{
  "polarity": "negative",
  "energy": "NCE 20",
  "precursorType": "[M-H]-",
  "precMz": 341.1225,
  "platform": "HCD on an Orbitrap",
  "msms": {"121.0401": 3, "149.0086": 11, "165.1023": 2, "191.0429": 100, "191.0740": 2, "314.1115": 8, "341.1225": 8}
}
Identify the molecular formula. C15H17F3N4O2
What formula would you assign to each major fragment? 314.1115 C14H15F3N3O2-
Compound: N-(1-cyanocyclohexyl)-2-[6-oxo-3-(trifluoromethyl)-1,6-dihydropyridazin-1-yl]propanamide
Give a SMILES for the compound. C(F)(F)(F)c1ccc(=O)n(C(C)C(=O)NC2(C#N)CCCCC2)n1
